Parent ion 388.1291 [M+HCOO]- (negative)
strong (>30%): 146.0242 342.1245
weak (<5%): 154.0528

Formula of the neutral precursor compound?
C21H17N3O2
What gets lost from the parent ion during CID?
CH2O2 (formic acid from the adduct) to 342.1245
Annotation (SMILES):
N#Cc1ccc2[nH]cc(CCCCN3C(=O)c4ccccc4C3=O)c2c1
Which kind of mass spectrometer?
Orbitrap ID-X, MSn scans merged into one pseudo-MS2
Which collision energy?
NCE 15/20/40/60 merged
